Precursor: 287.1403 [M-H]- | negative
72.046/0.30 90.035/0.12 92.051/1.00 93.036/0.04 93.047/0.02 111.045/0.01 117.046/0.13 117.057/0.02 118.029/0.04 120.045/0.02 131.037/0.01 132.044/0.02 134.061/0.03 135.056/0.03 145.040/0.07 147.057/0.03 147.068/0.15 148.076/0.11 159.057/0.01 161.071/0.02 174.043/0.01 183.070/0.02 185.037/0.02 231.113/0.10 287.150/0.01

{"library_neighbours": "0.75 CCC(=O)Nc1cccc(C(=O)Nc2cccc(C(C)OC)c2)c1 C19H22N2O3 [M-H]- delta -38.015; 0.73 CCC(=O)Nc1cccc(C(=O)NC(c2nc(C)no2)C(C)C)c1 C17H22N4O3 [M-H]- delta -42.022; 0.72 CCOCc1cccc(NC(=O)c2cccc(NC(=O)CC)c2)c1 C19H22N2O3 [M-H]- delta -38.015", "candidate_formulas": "C16H20N2O3 (+0.6 ppm), C13H21FN2O4 (-3.3 ppm), C9H17FN8O2 (+6.0 ppm), C10H22F2N2O5 (-7.3 ppm), C16H20F4 (-8.8 ppm); 21 CHNOPSFCl formulas within 10 ppm", "formula": "C16H20N2O3", "smiles": "CCC(=O)Nc1cccc(C(=O)NC2CC3CCC2O3)c1", "name": "N-{7-oxabicyclo[2.2.1]heptan-2-yl}-3-propanamidobenzamide", "instrument": "Bruker timsTOF Pro 2", "collision_energy": "60 eV", "ccs": "174.4"}
